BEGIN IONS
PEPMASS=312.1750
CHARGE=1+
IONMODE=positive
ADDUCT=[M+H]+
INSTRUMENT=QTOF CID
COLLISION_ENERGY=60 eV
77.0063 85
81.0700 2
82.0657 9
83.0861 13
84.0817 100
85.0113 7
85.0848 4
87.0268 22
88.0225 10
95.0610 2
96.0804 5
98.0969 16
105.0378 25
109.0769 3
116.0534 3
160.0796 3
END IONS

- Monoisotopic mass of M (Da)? 311.1667
- Formula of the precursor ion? C15H26N3O2S+
- Which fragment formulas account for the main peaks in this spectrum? 105.0378 C4H9OS+; 98.0969 C6H12N+; 88.0225 C3H6NS+; 87.0268 C4H7S+; 84.0817 C5H10N+; 83.0861 C6H11+; 82.0657 C5H8N+; 77.0063 C2H5OS+
- Assignment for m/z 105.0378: C4H9OS+
- Which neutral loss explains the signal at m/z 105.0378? C11H17N3O
- What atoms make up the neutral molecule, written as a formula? C15H25N3O2S
- In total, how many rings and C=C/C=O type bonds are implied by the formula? 5
- Structural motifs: tertiary amine
- Top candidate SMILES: CC1(C)CN(Cc2noc(C3CCCCC3)n2)CCS1=O
- Library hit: 4-[(5-cyclohexyl-1,2,4-oxadiazol-3-yl)methyl]-2,2-dimethyl-1lambda4-thiomorpholin-1-one
